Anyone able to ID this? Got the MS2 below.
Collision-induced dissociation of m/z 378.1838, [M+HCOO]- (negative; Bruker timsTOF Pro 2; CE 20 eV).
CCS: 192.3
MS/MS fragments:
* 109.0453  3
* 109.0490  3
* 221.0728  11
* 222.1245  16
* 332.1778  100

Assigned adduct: [M+HCOO]-. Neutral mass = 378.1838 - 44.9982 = 333.1856 Da.
26 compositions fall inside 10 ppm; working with C18H24FN3O2 (+1.0 ppm; RDBE 8).
Consistent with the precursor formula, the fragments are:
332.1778 C18H23FN3O2-, loss of formic acid from the adduct (CH2O2)
222.1245 C11H16N3O2-, loss of C8H9FO2
221.0728 C11H10FN2O2-, loss of C8H15NO2
109.0453 C7H6F-, loss of C12H19N3O4
This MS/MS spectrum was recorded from CC1(C)C2CN(C(=O)NCCNC(=O)Cc3cccc(F)c3)CC21, which has the formula C18H24FN3O2.
